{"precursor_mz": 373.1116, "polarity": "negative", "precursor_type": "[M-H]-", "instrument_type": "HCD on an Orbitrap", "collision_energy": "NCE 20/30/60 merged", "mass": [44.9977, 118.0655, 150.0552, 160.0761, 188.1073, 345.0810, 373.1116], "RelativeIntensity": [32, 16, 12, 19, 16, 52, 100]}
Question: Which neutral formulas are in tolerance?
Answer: C10H18ClF3N8O2 (-1.2 ppm), C20H20ClFN2O2 (-2.3 ppm), C13H19F5N4OS (-2.9 ppm), C11H23ClN4O8 (-4.2 ppm), C15H23ClF4N2S (-4.8 ppm); 63 CHNOPSFCl formulas within 5 ppm
Question: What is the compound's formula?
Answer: C20H20ClFN2O2
Question: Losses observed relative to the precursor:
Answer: C2H4 (ethylene) to 345.0810
Question: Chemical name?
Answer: N-[(3-CHLORO-4-FLUOROPHENYL)METHYL]-1-(4-ACETAMIDOPHENYL)CYCLOBUTANE-1-CARBOXAMIDE
Question: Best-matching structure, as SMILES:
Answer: CC(=O)Nc1ccc(C2(C(=O)NCc3ccc(F)c(Cl)c3)CCC2)cc1
